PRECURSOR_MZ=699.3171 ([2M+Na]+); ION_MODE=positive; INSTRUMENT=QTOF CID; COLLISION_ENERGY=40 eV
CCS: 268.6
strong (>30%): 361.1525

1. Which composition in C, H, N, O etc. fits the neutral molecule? C20H22N2O3
